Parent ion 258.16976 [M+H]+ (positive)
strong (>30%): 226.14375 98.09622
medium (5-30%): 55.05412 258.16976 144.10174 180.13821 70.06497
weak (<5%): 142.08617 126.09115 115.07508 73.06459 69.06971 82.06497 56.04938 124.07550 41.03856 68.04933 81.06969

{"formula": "C13H23NO4", "precursor_ion": "C13H24NO4+", "fragments": "226.14375 C12H20NO3+; 180.13821 C11H18NO+; 144.10174 C7H14NO2+; 142.08617 C7H12NO2+; 126.09115 C7H12NO+; 98.09622 C6H12N+; 70.06497 C4H8N+; 55.05412 C4H7+", "groups": "carboxylic acid, amide, methoxy, piperidine", "smiles": "O=C(O)C1(C)CCCN(C(=O)CCC(C)OC)C1", "instrument": "Orbitrap ID-X, MSn scans merged into one pseudo-MS2", "collision_energy": "stepped or merged NCE 15/20/40/60"}
